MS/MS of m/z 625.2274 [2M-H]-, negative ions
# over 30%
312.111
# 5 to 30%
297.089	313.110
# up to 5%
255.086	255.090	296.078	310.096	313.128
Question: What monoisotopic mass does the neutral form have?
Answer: 313.1175
Question: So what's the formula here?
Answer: C15H15N5O3
Question: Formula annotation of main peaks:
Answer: 312.111 C15H14N5O3-, 296.078 C14H10N5O3-
Question: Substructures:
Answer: phenol, aniline nitrogen, benzene ring, imidazole, pyrimidine
Question: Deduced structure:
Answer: c1(=O)n(C)c(=O)c2c(nc3n2CCN3c2cccc(O)c2)n1C
Question: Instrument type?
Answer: Bruker timsTOF Pro 2
Question: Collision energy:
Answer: 60 eV
Question: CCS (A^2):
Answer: 223.8
